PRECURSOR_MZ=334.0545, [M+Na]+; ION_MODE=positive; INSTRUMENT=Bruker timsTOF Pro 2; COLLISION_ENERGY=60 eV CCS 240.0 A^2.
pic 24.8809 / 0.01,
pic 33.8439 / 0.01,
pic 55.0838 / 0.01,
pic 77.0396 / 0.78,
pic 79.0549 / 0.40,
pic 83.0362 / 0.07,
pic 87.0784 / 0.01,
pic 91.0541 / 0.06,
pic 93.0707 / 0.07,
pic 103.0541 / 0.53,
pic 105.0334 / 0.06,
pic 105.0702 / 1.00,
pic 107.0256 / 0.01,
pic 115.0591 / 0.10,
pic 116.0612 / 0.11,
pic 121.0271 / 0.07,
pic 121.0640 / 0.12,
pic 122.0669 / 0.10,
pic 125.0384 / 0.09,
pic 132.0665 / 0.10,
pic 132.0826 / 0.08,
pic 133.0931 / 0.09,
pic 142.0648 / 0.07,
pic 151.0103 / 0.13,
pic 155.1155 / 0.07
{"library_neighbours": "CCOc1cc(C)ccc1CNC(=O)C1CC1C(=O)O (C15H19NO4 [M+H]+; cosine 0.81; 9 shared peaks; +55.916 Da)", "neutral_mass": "311.0650", "candidate_formulas": "C14H17NO3S2 (+0.9 ppm), C13H13NO8 (+3.7 ppm), C14H14FNO4S (+8.1 ppm); 56 CHNOPSFCl formulas within 10 ppm", "formula": "C14H17NO3S2", "diagnostic_ions": "91.0541 = benzyl/tropylium, 77.0396 = phenyl", "groups": "sulfonamide; benzene ring; thiophene", "name": "N-[(2-ethoxy-4-methylphenyl)methyl]thiophene-3-sulfonamide", "smiles": "O(CC)c1cc(C)ccc1CNS(=O)(=O)c1ccsc1"}
